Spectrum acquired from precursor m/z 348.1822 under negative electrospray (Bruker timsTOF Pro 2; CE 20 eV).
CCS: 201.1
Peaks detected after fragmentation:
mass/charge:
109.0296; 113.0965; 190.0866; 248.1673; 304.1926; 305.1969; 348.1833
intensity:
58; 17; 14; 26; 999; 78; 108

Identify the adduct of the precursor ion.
[M-H]-
Deduce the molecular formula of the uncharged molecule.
C19H27NO5
Peak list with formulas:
304.1926 C18H26NO3-; 109.0296 C6H5O2-
What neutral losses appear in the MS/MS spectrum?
CO2 (carbon dioxide) to 304.1926
Structure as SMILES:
Cc1cc(C(=O)N2CCC(OC3CCC(C)CC3)CC2)oc1C(=O)O
Compound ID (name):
3-methyl-5-{4-[(4-methylcyclohexyl)oxy]piperidine-1-carbonyl}furan-2-carboxylic acid
